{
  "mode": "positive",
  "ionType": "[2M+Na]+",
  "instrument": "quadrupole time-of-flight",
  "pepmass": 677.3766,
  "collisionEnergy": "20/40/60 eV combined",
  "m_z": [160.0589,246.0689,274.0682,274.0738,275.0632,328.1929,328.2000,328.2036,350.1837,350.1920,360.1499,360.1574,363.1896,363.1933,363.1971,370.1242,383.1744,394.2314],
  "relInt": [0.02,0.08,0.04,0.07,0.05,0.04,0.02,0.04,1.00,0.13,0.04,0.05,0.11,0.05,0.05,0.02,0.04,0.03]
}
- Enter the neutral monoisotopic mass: 327.1947
- Best-matching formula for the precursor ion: C38H50N6NaO4+
- Formula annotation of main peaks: 350.1837 C19H25N3NaO2+
- Fragment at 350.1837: C19H25N3NaO2+
- So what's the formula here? C19H25N3O2
- Ring/double-bond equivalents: 9
- Substructures: amide, tertiary amine, pyridine, piperidine, furan
- Resolved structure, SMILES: CCc1oc(C(=O)NC2CCN(Cc3cccnc3)CC2)cc1C
